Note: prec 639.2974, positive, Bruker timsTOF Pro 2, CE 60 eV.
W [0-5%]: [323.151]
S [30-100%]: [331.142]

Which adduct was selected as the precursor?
[2M+Na]+
Anyone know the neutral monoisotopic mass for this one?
308.1536
Determine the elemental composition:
C16H21FN2O3
